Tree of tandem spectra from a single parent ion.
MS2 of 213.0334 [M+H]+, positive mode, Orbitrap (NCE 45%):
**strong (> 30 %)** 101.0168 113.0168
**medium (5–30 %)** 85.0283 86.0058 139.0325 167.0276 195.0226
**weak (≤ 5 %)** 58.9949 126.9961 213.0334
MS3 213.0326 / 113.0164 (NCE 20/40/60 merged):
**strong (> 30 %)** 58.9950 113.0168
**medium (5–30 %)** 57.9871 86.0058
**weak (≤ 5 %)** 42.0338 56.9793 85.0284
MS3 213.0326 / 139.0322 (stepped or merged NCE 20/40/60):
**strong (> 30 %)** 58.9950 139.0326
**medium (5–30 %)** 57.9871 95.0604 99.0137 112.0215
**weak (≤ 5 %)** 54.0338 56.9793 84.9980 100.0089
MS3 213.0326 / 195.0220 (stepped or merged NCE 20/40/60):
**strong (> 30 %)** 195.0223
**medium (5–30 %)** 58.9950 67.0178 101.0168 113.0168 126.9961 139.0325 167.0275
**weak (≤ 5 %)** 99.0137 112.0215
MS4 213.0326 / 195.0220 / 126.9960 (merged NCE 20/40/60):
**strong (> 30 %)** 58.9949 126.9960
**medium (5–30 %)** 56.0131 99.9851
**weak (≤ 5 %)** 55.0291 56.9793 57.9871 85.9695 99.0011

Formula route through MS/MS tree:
C8H9N2O3S+, minus C4H4O3 gives C4H5N2S+
C8H9N2O3S+, minus C2H2O3 gives C6H7N2S+
C8H9N2O3S+, minus H2O gives C8H7N2O2S+, minus C4H4O gives C4H3N2OS+
{"formula": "C8H8N2O3S", "smiles": "O=C(O)C1CC(=O)N(c2nccs2)C1"}
